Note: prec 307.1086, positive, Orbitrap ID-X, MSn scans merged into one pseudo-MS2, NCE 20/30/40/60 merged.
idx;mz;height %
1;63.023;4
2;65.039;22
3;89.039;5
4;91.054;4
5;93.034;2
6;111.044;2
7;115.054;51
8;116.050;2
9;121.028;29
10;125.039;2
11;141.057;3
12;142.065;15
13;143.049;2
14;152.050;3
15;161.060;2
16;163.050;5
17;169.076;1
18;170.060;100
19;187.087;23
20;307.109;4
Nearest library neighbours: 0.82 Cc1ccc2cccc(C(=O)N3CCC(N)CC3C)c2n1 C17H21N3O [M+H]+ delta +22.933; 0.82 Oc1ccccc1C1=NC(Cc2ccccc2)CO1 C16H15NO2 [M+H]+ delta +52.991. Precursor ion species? [M+H]+. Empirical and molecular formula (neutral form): C18H14N2O3. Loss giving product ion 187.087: C7H4O2. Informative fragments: 91.054 = benzyl/tropylium. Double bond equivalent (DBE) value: 13. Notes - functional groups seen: amide; phenol; benzene ring. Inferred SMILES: O=C(NN=Cc1c(O)ccc2ccccc12)c1ccccc1O. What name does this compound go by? HNASH.
